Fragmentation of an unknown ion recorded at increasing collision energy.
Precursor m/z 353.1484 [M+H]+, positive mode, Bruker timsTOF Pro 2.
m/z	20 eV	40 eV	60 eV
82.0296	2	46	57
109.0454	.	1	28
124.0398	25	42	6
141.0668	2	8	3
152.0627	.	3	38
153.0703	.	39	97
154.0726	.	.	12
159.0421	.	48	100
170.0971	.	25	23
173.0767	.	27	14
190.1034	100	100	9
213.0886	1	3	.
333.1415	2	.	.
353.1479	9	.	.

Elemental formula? C18H19F3N2O2. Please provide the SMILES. Cc1noc(C)c1C(=O)NC1CCCC1c1ccccc1C(F)(F)F.
